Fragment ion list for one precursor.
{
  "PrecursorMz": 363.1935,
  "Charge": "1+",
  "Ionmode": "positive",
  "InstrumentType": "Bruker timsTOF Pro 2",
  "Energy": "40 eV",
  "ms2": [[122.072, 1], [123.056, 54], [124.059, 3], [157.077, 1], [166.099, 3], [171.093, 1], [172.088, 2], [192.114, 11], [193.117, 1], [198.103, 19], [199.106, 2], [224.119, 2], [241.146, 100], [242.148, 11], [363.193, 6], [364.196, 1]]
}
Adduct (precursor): [M+H]+
Fragmentation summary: 241.146 C14H17N4+; 198.103 C12H12N3+; 192.114 C10H14N3O+; 123.056 C6H7N2O+
Identify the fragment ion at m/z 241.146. C14H17N4+
Fragment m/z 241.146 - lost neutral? C6H6N2O
Assigned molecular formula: C20H22N6O
Rings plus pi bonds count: 13
Which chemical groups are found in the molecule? amide; benzene ring; piperazine; pyrazole; pyrimidine
What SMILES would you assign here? Cc1[nH]nc(C(=O)N2CCN(c3ccnc(-c4ccccc4)n3)CC2)c1C
